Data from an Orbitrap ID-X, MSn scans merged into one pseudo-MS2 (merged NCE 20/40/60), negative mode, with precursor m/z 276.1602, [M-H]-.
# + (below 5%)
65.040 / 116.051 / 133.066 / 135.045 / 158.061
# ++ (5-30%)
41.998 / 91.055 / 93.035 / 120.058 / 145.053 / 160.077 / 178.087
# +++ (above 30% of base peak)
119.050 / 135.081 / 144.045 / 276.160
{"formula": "C16H23NO3", "smiles": "CC(C)c1ccc(C(=O)NC2CCCCC2O)c(O)c1"}
